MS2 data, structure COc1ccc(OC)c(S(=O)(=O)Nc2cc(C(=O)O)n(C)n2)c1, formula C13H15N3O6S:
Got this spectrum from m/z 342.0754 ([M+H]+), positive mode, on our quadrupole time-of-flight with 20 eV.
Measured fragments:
(342.076,52),(324.067,3),(278.115,13),(204.008,3),(201.022,58),(153.055,22),(141.054,33),(140.046,2),(137.060,100),(135.057,3),(124.051,100),(109.066,64),(107.050,19),(105.034,5),(94.042,4),(77.039,4)
CCS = 176.3
